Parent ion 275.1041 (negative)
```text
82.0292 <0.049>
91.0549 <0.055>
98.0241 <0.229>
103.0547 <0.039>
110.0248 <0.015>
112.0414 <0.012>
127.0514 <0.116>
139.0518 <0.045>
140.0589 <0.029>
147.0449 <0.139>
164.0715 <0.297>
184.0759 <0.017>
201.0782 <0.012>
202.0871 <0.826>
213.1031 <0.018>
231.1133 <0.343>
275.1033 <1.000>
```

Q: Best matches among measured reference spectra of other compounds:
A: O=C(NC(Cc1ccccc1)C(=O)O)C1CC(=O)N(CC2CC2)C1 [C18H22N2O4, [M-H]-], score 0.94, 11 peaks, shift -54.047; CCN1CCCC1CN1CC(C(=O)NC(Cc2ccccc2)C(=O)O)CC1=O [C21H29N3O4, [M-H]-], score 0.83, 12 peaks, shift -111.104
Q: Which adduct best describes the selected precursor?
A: [M-H]-
Q: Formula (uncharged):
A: C14H16N2O4
Q: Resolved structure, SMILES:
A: O=C1CC(C(=O)NC(Cc2ccccc2)C(=O)O)CN1
Q: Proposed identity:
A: (2R)-2-[(5-oxopyrrolidin-3-yl)formamido]-3-phenylpropanoic acid
Q: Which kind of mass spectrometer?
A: Bruker timsTOF Pro 2
Q: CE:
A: 20/40/60 eV combined
Q: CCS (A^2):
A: 166.3
